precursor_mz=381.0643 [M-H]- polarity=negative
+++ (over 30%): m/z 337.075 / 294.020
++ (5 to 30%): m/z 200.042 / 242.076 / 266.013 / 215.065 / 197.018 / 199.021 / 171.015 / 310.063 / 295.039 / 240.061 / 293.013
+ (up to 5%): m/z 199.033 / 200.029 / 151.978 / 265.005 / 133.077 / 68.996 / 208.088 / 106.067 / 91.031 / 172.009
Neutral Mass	382.0711
Candidate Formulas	C16H13F3N4O2S (+1.2 ppm), C12H20FN4O3PS2 (+4.5 ppm), C21H11ClN6 (-4.7 ppm), C18H14N4O4S (-5.2 ppm), C11H16F2N6O3S2 (+5.9 ppm); 193 CHNOPSFCl formulas within 10 ppm
Formula	C16H13F3N4O2S
Precursor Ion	C16H12F3N4O2S-
Neutral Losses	CO2 (carbon dioxide) to 337.075
Rdbe	11
Smiles	CC(C)n1ncc2c(C(=O)O)cc(C=Cc3cnc(C(F)(F)F)s3)nc21
Instrument	Bruker timsTOF Pro 2
Collision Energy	40 eV
Ccs	195.6
